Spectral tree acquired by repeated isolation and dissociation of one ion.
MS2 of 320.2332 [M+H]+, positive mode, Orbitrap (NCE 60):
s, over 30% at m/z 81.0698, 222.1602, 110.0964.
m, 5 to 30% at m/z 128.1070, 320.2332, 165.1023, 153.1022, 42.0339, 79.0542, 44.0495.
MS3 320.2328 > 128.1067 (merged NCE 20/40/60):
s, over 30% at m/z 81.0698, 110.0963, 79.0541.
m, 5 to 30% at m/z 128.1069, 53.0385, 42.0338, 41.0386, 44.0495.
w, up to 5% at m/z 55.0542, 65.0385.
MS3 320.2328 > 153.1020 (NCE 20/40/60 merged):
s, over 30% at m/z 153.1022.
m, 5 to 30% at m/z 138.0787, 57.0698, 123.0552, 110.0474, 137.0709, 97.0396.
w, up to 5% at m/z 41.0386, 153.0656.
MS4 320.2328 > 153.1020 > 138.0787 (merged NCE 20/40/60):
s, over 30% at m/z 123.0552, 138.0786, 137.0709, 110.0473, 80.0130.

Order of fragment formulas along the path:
C18H30N3O2+ -(C11H16N2O)-> C7H14NO+
C18H30N3O2+ -(C10H17NO)-> C8H13N2O+ -(CH3)-> C7H10N2O+
formula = C18H29N3O2
smiles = CC(C)(C)c1ccc(=O)n(CC2CN(C3CCCCC3O)C2)n1
name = 6-tert-butyl-2-{[1-(2-hydroxycyclohexyl)azetidin-3-yl]methyl}-2,3-dihydropyridazin-3-one
